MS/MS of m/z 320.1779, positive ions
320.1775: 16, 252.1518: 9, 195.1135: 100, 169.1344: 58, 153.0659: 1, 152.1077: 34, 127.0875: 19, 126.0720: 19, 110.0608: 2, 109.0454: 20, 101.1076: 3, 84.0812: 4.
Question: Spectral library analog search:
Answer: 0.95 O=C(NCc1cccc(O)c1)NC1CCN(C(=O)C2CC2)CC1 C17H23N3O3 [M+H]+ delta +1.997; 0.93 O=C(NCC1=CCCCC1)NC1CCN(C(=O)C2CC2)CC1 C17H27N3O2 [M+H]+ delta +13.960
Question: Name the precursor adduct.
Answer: [M+H]+
Question: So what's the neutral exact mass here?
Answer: 319.1696
Question: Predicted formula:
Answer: C17H22FN3O2
Question: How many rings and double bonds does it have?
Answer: 8
Question: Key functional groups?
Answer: amide; urea; benzene ring; piperidine; aryl fluoride
Question: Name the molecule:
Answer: 1-(1-cyclopropanecarbonylpiperidin-4-yl)-3-[(3-fluorophenyl)methyl]urea
Question: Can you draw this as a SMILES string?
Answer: O=C(NCc1cccc(F)c1)NC1CCN(C(=O)C2CC2)CC1
Question: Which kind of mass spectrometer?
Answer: Bruker timsTOF Pro 2
Question: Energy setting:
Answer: 20 eV
